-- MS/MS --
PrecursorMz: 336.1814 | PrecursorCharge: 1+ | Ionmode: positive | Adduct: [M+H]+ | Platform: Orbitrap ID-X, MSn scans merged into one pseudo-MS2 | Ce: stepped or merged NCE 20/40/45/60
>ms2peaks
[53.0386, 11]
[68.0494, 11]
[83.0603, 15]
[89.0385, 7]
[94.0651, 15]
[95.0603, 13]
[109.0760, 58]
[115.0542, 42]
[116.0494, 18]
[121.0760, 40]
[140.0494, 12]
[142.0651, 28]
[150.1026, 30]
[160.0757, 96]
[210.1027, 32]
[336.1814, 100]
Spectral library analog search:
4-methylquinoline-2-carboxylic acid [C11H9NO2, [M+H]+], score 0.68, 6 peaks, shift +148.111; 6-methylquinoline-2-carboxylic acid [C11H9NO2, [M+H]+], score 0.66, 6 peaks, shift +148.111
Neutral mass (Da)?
335.1746
What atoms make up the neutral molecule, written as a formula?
C19H21N5O
Compound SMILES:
Cc1cc(C(=O)N2CC(N)C(c3cn(C)cn3)C2)nc2ccccc12
